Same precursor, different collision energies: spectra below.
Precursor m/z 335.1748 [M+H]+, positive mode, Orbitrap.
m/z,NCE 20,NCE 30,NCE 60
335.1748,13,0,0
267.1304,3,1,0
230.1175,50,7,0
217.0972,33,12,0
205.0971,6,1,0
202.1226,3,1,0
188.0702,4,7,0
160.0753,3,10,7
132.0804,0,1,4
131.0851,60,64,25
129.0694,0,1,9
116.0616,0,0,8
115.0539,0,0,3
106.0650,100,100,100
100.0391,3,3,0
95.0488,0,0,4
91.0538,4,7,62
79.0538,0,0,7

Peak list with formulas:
230.1175 C14H16NO2+, 217.0972 C12H13N2O2+, 160.0753 C10H10NO+, 131.0851 C10H11+, 106.0650 C7H8N+, 91.0538 C7H7+
Assigned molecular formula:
C21H22N2O2
Canonical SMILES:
c1(C2CC2CNC(=O)C2CC(=O)N(c3ccccc3)C2)ccccc1
